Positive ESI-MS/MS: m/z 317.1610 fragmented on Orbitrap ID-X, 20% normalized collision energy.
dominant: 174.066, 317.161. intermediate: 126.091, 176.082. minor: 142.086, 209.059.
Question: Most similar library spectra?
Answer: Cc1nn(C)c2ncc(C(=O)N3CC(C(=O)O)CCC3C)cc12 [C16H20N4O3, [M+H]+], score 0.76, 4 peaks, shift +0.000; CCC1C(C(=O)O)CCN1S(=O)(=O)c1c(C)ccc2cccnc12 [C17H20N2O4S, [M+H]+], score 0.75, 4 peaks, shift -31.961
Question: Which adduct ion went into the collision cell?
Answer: [M+H]+
Question: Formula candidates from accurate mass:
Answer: C16H20N4O3 (+0.6 ppm), C14H22F2N4S (+1.3 ppm), C10H26Cl2N6O (-2.5 ppm), C13H24ClF3N2O (+2.5 ppm); 19 CHNOPSFCl formulas within 5 ppm
Question: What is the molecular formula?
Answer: C16H20N4O3
Question: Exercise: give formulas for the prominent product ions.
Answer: 176.082 C9H10N3O+; 174.066 C9H8N3O+; 126.091 C7H12NO+
Question: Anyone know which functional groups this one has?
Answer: carboxylic acid; amide; pyridine; piperidine; pyrazole
Question: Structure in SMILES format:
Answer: c12ncc(C(=O)N3CCCC(CC(=O)O)C3)cc1c(C)nn2C
